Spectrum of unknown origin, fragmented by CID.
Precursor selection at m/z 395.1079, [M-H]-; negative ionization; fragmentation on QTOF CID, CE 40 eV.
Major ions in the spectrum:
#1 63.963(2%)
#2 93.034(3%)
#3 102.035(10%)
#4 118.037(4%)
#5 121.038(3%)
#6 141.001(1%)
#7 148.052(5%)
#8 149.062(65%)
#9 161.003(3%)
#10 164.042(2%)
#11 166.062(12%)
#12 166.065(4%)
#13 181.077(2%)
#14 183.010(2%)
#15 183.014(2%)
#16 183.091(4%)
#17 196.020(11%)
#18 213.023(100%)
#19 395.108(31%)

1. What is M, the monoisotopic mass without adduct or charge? 396.1144
2. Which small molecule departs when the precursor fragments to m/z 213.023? C12H10N2
3. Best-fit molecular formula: C21H20N2O4S
4. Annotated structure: C1CCOc2ccc(S(=O)(=O)NC(c3ccccc3)c3ccccn3)cc2O1
